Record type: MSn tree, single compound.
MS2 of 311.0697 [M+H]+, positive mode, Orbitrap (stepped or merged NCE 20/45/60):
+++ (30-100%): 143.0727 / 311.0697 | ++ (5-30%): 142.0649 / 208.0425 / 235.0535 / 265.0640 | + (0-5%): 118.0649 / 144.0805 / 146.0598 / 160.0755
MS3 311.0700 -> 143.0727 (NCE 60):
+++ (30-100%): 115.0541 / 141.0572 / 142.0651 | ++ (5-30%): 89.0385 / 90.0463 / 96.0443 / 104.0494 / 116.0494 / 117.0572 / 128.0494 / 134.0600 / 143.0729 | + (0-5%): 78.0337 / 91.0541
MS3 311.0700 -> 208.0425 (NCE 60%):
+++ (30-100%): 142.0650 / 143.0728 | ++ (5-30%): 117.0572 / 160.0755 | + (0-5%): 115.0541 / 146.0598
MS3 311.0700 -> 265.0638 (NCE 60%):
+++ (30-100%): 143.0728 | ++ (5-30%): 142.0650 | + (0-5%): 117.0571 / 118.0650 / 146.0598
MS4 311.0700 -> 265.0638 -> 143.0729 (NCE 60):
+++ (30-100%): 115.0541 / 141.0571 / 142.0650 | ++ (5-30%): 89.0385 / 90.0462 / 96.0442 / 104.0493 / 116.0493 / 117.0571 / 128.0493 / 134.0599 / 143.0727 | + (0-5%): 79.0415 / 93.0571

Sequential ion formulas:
C13H15N2O5S+ -(C3H6NO5S)-> C10H9N+
C13H15N2O5S+ -(C3H5NO3)-> C10H10NO2S+
C13H15N2O5S+ -(CH2O2)-> C12H13N2O3S+ -(C2H4NO3S)-> C10H9N+
formula	C13H14N2O5S
smiles	Cc1ccc(S(=O)(=O)NCC(O)C(=O)O)c2cccnc12
